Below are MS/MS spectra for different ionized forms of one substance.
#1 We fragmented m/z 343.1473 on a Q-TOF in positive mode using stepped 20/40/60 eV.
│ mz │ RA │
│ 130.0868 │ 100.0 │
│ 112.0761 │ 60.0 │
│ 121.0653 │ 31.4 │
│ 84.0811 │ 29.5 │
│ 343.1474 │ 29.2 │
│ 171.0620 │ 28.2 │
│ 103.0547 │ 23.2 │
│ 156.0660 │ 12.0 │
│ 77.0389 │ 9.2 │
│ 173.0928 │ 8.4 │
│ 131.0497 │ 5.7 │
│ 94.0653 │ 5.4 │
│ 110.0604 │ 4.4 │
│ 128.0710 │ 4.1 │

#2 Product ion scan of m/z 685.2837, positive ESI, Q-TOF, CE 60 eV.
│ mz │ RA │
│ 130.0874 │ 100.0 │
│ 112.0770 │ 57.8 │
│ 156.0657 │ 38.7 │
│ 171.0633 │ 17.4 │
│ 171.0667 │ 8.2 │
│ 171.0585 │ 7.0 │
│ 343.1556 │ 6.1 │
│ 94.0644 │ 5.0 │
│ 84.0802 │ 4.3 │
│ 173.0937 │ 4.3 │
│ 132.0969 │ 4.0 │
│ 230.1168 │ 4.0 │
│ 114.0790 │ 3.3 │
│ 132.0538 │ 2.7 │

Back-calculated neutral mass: 342.1400 from 343.1473 as [M+H]+, 342.1382 from 685.2837 as [2M+H]+.
1. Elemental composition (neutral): C16H20F2N2O4
2. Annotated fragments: from the [2M+H]+ precursor, 156.0657 C7H10NO3+, 130.0874 C6H12NO2+, 112.0770 C6H10NO+, 94.0644 C6H8N+, 84.0802 C5H10N+
3. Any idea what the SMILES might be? CC(NC(=O)N1CCC(C(=O)O)CC1)c1cccc(OC(F)F)c1
